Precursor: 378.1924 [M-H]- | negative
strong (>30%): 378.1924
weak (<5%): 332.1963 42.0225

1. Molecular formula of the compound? C21H25N5O2
2. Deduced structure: CN(C)c1cc(CNC(=O)c2ccc3c(c2)[nH]c(=O)n3C2CCCC2)ccn1
3. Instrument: Orbitrap ID-X
4. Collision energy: NCE 20%
